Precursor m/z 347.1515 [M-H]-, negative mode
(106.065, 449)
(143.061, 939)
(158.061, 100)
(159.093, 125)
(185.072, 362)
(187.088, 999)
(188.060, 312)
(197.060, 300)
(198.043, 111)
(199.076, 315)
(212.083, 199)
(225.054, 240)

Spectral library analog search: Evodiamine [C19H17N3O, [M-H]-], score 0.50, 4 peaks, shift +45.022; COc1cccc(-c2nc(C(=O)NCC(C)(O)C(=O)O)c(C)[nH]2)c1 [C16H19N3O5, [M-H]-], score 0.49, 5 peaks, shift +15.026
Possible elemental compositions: C20H20N4O2 (+0.4 ppm), C19H24O6 (+4.3 ppm), C8H17F5N10 (+8.6 ppm); 60 CHNOPSFCl formulas within 10 ppm
Empirical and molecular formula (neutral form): C20H20N4O2
Number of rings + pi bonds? 13
Enter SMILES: c1cc(C(=O)N(C)CC(=O)Nc2ccc(C)cc2)cc(-n2cccn2)c1
Instrument: Bruker timsTOF Pro 2
Collision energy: 40 eV
CCS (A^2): 198.1
